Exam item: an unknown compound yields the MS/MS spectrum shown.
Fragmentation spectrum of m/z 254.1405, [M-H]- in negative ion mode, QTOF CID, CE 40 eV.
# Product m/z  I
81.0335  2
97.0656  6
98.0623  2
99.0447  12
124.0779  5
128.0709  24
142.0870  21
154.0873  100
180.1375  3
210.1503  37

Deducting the [M-H]- adduct from the precursor gives 254.1405 + 1.0073 = 255.1478 Da.
9 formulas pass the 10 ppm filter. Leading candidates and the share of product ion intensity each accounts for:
C13H21NO4 +2.8 ppm, 100%
C7H22N5O3P +6.9 ppm, 97%
C11H18FN5O -6.9 ppm, 82%
Of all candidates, C13H21NO4 explains the product ions best (+2.8 ppm, RDBE 4).
Peak-by-peak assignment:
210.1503 C12H20NO2-, loss of carbon dioxide (CO2)
154.0873 C8H12NO2-, loss of C5H8O2
142.0870 C7H12NO2-, loss of C6H8O2
128.0709 C6H10NO2-, loss of C7H10O2
124.0779 C7H10NO-, loss of C6H10O3
99.0447 C5H7O2-, loss of C8H13NO2
97.0656 C6H9O-, loss of C7H11NO3
Assigned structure C1(C(=O)N2CC(C(=O)O)CCC2C)CCCOC1; molecular formula C13H21NO4.
